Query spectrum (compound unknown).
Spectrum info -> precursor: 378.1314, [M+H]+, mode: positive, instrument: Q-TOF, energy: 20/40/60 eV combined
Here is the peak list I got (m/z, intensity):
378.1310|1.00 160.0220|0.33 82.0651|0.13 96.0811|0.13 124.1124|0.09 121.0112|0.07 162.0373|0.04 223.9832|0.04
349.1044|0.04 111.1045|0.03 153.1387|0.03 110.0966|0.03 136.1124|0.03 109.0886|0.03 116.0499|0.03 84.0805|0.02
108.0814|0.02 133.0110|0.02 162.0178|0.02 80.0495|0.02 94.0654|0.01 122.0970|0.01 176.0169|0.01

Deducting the [M+H]+ adduct from the precursor gives 378.1314 - 1.0073 = 377.1241 Da.
Searched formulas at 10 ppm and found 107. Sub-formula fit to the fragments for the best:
C26H19NS +0.8 ppm, 92%
C13H18F3N7OS -1.2 ppm, 97%
C16H17F2N7S +1.9 ppm, 94%
C18H23N3O2S2 +2.5 ppm, 99%
Result: C18H23N3O2S2 explains the most MS/MS signal at +2.5 ppm, RDBE 9.
Can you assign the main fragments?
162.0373 C9H8NS+, loss of C9H16N2O2S
160.0220 C9H6NS+, loss of C9H18N2O2S
124.1124 C8H14N+, loss of C10H10N2O2S2
96.0811 C6H10N+, loss of C12H14N2O2S2
82.0651 C5H8N+, loss of C13H16N2O2S2
For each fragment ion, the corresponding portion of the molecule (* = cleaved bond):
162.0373 *c1csc(-c2ccccc2)n1
160.0220 *c1csc(-c2ccccc2)n1
Pretty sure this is O=S(=O)(c1csc(-c2ccccc2)n1)N1CCC(C2CCNC2)CC1 - formula checks out as C18H23N3O2S2.
